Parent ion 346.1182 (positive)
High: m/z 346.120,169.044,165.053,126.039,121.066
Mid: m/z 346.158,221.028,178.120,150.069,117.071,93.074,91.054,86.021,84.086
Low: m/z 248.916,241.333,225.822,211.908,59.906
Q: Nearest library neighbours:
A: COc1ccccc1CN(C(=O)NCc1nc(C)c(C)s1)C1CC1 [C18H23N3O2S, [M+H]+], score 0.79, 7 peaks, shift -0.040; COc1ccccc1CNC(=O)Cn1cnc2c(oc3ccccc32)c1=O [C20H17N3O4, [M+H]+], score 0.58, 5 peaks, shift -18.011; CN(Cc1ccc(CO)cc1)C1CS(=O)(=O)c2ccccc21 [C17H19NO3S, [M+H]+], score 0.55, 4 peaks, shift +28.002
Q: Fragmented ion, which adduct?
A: [M+Na]+
Q: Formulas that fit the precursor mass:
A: C17H22ClNO3 (+0.5 ppm), C15H21N3O3S (-4.3 ppm), C23H17NO (-6.3 ppm), C14H26ClNO3S (-9.9 ppm); 42 CHNOPSFCl formulas within 10 ppm
Q: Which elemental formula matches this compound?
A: C17H22ClNO3
Q: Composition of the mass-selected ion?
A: C17H22ClNNaO3+
Q: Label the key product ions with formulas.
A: 178.120 C9H17NNaO+, 165.053 C7H10NaO3+, 121.066 C8H9O+, 117.071 C9H9+, 91.054 C7H7+
Q: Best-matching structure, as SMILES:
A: CC(C)(CC(=O)O)CC(=O)N1Cc2c(Cl)cccc2C(C)C1
Q: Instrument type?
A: Bruker timsTOF Pro 2
Q: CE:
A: 20/40/60 eV combined
Q: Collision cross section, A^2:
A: 184.7
